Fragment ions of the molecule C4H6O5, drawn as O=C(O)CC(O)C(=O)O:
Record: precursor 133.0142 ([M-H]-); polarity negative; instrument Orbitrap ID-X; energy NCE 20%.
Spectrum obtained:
strong (>30%): 115.0030 [C4H3O4-] 71.0132 [C3H3O2-] 133.0134
medium (5-30%): 72.9925 [C2HO3-] 89.0238 [C3H5O3-]
weak (<5%): 43.0184 [C2H3O-]
